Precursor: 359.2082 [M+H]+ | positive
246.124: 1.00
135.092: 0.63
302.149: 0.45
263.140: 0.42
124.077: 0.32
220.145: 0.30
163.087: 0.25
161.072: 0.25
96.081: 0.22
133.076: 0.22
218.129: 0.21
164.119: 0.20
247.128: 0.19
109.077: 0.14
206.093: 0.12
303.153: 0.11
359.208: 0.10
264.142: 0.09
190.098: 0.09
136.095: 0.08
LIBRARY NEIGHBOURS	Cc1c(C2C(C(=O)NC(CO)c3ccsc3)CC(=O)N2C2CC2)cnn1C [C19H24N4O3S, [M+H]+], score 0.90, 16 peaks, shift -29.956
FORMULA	C19H26N4O3
SMILES	C1=C(CNC(=O)C2CC(=O)N(C3CC3)C2c2cnn(C)c2C)COCC1
INSTRUMENT	Bruker timsTOF Pro 2
COLLISION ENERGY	stepped 20/40/60 eV
CCS	185.8
